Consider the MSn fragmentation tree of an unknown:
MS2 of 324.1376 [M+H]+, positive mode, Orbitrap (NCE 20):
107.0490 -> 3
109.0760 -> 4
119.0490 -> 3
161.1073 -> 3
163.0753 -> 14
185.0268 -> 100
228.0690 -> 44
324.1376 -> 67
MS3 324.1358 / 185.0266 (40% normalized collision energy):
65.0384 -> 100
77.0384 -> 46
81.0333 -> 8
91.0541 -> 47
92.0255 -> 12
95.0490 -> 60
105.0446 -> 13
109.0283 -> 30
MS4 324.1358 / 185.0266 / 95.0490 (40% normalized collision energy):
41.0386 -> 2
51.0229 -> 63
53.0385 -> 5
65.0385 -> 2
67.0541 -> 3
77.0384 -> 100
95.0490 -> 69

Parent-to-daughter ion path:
C15H22N3O3S+, minus C7H13N3 gives C8H9O3S+, minus C2H2O2S gives C6H7O+
1. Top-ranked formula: C15H21N3O3S
2. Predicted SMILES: CCOc1ccc(S(=O)(=O)N(C)Cc2cnn(C)c2C)cc1
